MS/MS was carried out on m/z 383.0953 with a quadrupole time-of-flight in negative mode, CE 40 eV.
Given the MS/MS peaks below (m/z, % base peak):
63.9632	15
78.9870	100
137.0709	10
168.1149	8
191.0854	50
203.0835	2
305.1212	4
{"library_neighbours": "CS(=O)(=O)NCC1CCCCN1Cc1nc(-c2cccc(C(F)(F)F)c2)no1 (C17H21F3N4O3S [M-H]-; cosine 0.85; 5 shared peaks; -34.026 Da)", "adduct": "[M-H]-", "neutral_mass": "384.1023", "formula": "C16H21ClN4O3S", "smiles": "CS(=O)(=O)NCC1CCCCN1Cc1nc(-c2cccc(Cl)c2)no1"}
